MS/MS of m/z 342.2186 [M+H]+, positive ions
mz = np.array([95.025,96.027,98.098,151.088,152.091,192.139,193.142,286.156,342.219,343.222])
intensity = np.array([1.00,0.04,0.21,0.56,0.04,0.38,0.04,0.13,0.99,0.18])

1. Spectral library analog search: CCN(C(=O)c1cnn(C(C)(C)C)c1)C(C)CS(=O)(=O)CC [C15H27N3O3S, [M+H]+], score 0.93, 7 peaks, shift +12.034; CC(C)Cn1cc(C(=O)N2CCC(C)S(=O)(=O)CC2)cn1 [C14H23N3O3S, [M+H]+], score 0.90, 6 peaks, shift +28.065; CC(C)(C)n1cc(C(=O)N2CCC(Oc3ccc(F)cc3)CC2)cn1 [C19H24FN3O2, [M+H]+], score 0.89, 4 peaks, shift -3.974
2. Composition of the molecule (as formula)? C20H27N3O2
3. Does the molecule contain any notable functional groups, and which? amide; benzene ring; piperidine; pyrazole
4. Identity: 1-(1-tert-butyl-1H-pyrazole-4-carbonyl)-4-(phenoxymethyl)piperidine
5. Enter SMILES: CC(C)(C)n1cc(C(=O)N2CCC(COc3ccccc3)CC2)cn1
6. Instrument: Bruker timsTOF Pro 2
7. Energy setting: stepped 20/40/60 eV
8. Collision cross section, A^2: 193.4
